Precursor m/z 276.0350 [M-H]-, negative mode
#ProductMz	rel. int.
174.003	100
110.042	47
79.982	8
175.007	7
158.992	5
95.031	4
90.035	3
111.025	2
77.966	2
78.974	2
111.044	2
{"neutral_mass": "277.0420", "candidate_formulas": "C10H12FNO5S (+0.9 ppm), C10H10ClF2N3O2 (-2.5 ppm), C8H12ClN5O2S (+8.1 ppm), C9H15Cl2F2NO2 (-9.1 ppm); 41 CHNOPSFCl formulas within 10 ppm", "formula": "C10H12FNO5S", "fragments": "174.003 C6H5FNO2S-; 158.992 C6H4FO2S-; 95.031 C6H4F-; 79.982 H2NO2S-", "smiles": "CC(O)(CNS(=O)(=O)c1ccc(F)cc1)C(=O)O", "name": "3-(4-fluorobenzenesulfonamido)-2-hydroxy-2-methylpropanoic acid", "instrument": "Bruker timsTOF Pro 2", "collision_energy": "40 eV", "ccs": "153.7"}
